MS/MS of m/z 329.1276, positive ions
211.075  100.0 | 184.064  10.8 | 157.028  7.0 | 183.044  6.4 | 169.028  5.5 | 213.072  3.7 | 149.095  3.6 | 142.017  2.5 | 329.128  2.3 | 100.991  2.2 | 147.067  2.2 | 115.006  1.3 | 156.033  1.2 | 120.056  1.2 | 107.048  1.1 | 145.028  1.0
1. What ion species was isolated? [M+H]+
2. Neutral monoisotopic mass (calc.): 328.1203
3. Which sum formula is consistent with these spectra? C16H17ClN6
4. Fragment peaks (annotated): 211.075 C9H12ClN4+, 184.064 C8H11ClN3+, 157.028 C5H6ClN4+
5. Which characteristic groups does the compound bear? benzene ring; pyrrolidine; imidazole; pyrimidine; aryl chloride
6. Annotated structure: Nc1ncnc(N2CCCC2Cn2cnc3ccccc32)c1Cl
7. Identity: 6-{2-[(1H-1,3-benzodiazol-1-yl)methyl]pyrrolidin-1-yl}-5-chloropyrimidin-4-amine
8. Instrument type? Bruker timsTOF Pro 2
9. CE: stepped 20/40/60 eV
10. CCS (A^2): 168.8
